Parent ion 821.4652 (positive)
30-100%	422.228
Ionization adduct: [2M+Na]+
Monoisotopic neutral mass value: 399.2383
Write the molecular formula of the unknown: C20H29N7O2
MS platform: Bruker timsTOF Pro 2
CE: 40 eV
CCS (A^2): 290.7
